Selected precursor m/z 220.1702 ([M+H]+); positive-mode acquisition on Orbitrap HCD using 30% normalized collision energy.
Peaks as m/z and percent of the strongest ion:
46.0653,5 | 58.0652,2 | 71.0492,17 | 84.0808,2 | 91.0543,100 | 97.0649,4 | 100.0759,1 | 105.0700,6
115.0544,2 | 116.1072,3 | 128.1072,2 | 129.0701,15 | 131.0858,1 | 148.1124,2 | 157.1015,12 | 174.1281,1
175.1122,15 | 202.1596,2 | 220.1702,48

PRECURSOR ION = C14H22NO+
FRAGMENTS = 129.0701 C10H9+; 91.0543 C7H7+; 71.0492 C4H7O+
DIAGNOSTIC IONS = 91.0543 = benzyl/tropylium
FORMULA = C14H21NO
GROUPS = secondary amine, benzene ring
SMILES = CCNC(Cc1ccccc1)C1CCCO1
NAME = Zylofuramine
